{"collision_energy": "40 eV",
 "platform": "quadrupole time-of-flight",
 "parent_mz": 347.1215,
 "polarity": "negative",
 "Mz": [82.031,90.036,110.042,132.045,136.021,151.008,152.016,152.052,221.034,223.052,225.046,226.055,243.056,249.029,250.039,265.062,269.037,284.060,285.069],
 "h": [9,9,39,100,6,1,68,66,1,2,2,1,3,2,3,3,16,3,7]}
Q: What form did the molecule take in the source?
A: [M-H]-
Q: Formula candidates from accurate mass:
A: C13H24N4O3S2 (-0.6 ppm), C18H18F2N2O3 (+0.7 ppm), C15H25ClN2O3S (+3.8 ppm), C15H28Cl2F2S (+8.9 ppm); 84 CHNOPSFCl formulas within 10 ppm
Q: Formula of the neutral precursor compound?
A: C18H18F2N2O3
Q: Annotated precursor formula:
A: C18H17F2N2O3-
Q: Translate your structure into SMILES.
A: c1cc(F)c(C(=O)Nc2cc(F)ccc2OC(C)C)cc1NC(C)=O
